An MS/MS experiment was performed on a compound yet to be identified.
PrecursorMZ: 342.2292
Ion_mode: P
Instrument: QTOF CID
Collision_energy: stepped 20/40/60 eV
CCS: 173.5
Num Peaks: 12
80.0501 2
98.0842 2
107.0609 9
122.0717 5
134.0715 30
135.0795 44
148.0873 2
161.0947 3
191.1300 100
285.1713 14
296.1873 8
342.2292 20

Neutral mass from [M+H]+: 342.2292 - 1.0073 = 341.2219 Da.
We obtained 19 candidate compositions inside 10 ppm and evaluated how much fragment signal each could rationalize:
C19H27N5O +1.1 ppm, 100%
C16H28FN5O2 -2.3 ppm, 94%
C17H32N3O2P -3.8 ppm, 100%
C18H31NO5 +5.0 ppm, 94%
C19H32FNOS +9.0 ppm, 95%
Coverage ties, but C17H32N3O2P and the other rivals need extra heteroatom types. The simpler C19H27N5O is right (+1.1 ppm; RDBE 9).
Peak-by-peak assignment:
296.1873 C17H22N5+, loss of ethanol (C2H6O)
285.1713 C16H21N4O+, loss of C3H7N
191.1300 C10H15N4+, loss of C9H13NO
135.0795 C9H11O+, loss of C10H17N5
134.0715 C7H8N3+, loss of C12H20N2O
122.0717 C6H8N3+, loss of C13H20N2O
It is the C19H27N5O compound drawn as CCOCc1ccc(NCc2cnc(N3CCN(C)CC3)nc2)cc1.
